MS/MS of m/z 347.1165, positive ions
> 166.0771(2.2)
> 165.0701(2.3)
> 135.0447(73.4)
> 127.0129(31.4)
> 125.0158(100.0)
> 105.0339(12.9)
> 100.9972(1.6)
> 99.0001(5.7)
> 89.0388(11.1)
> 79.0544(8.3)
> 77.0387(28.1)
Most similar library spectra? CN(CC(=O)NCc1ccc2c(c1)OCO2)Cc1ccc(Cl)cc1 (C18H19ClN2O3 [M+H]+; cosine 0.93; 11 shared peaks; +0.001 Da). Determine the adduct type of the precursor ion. [M+H]+. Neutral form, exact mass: 346.1084. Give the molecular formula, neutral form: C18H19ClN2O3. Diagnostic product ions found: 135.0447 = methylenedioxybenzyl or methoxybenzoyl; 125.0158 = chlorobenzyl; 77.0387 = phenyl. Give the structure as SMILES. CN(CC(=O)NCc1ccc2c(c1)OCO2)Cc1cccc(Cl)c1. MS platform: Bruker timsTOF Pro 2. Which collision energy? 60 eV. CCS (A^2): 184.9.
